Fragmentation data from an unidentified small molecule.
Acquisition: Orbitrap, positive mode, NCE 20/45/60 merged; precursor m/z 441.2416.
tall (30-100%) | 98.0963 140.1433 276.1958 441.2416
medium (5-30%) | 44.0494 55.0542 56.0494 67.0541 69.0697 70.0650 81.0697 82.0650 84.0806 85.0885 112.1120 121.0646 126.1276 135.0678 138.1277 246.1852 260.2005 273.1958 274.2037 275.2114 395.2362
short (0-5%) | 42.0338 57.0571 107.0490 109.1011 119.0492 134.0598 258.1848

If [M+H]+ is correct, the neutral compound is 441.2416 - 1.0073 = 440.2343 Da.
Got 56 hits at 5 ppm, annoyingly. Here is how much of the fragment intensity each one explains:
C22H36N2O5S -0.4 ppm, 100%
C24H33N4O2P +0.5 ppm, 100%
C20H30F2N6O3 -1.0 ppm, 100%
Both C22H36N2O5S and C24H33N4O2P annotate the same product ions, yet the formula is C22H36N2O5S (-0.4 ppm, RDBE 6).
Proposed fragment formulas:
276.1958 C17H26NO2+, loss of C5H11NO3S
140.1433 C9H18N+, loss of C13H19NO5S
126.1276 C8H16N+, loss of C14H21NO5S
98.0963 C6H12N+, loss of C16H25NO5S
84.0806 C5H10N+, loss of C17H27NO5S; tetrahydropyridinium (piperidine type)
For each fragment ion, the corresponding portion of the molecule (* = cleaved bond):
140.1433 *CCCCC1CCNCC1
126.1276 *CCCC1CCNCC1
98.0963 *CC1CCNCC1
84.0806 *C1CCNCC1
State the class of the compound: Organic acids and derivatives > Carboxylic acids and derivatives > Amino acids, peptides, and analogues
The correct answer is tirofiban, C22H36N2O5S, SMILES CCCCS(=O)(=O)NC(Cc1ccc(OCCCCC2CCNCC2)cc1)C(=O)O.
